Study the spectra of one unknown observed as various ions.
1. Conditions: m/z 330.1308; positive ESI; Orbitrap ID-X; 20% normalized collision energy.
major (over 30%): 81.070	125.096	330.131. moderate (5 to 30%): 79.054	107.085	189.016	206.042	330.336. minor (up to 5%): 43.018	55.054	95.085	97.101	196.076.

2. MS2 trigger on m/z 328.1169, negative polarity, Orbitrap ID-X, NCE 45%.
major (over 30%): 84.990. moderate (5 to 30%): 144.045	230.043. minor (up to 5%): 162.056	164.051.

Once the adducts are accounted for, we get 329.1235 from 330.1308 as [M+H]+, 329.1242 from 328.1169 as [M-H]-.
Anyone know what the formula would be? C16H18F3NO3. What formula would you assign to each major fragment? from the [M-H]- precursor, 230.043 C10H7F3NO2-; 162.056 C9H8NO2-; 144.045 C9H6NO-; 84.990 CF3O-. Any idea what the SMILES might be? O=C(NC1CCC12CCOCC2)c1cccc(OC(F)(F)F)c1.
